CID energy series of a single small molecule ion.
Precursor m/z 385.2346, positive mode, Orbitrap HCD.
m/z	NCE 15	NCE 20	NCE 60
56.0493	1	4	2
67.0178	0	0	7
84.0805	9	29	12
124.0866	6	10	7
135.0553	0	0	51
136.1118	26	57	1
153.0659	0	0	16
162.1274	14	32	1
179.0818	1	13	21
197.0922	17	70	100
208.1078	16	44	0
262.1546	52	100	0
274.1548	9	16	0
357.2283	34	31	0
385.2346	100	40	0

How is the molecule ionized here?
[M+H]+
Write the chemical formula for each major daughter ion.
262.1546 C14H20N3O2+, 208.1078 C10H14N3O2+, 179.0818 C9H11N2O2+, 153.0659 C7H9N2O2+, 135.0553 C7H7N2O+, 124.0866 C6H10N3+, 84.0805 C5H10N+
Which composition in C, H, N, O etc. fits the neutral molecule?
C20H28N6O2
Structure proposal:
CC1Cc2c(C(=O)N3CCC(n4nnc5c4CCCC5)CC3)n[nH]c2C(C)O1
